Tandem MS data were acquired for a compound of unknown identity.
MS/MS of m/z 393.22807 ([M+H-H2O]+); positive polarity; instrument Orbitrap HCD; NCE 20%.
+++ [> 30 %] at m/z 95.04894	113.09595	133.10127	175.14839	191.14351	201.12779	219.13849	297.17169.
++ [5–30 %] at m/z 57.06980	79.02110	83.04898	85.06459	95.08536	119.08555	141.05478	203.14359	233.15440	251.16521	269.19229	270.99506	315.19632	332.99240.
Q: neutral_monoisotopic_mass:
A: 410.2305
Q: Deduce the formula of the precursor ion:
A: C22H33O6+
Q: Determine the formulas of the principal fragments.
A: 297.17169 C16H25O5+; 201.12779 C14H17O+; 191.14351 C13H19O+
Q: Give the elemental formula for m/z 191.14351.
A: C13H19O+
Q: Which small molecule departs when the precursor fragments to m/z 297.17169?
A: C6H8O
Q: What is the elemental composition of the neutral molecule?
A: C22H34O7
Q: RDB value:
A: 6
Q: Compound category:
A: Lipids and lipid-like molecules > Prenol lipids > Triterpenoids
Q: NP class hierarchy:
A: Terpenoids > Diterpenoids
Q: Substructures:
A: ester; ketone; alcohol
Q: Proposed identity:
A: forskolin
Q: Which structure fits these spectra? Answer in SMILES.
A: C=CC1(C)CC(=O)C2(O)C(C)(O1)C(OC(C)=O)C(O)C1C(C)(C)CCC(O)C12C
Q: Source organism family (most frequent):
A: Lamiaceae
